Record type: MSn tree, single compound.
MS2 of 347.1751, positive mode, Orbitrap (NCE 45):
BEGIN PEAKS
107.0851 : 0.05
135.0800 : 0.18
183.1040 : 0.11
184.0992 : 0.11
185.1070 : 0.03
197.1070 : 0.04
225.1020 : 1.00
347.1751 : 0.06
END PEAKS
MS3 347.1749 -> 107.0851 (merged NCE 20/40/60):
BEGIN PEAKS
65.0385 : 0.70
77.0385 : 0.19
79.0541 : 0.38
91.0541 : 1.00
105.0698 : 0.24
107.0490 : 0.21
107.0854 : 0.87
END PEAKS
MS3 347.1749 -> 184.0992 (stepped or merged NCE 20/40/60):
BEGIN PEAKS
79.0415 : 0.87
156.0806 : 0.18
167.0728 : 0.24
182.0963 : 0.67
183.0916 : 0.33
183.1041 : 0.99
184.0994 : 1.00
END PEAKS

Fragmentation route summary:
C22H23N2O2+ -(C14H12N2O2)-> C8H11+
C22H23N2O2+ -(C10H11O2)-> C12H12N2+
Adduct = [M+H]+
Formula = C22H22N2O2
Smiles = Cc1ccc(OCC(=O)Nc2ccc(Cc3ccncc3)cc2)cc1C
Name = 2-(3,4-dimethylphenoxy)-N-[4-(pyridin-4-ylmethyl)phenyl]acetamide
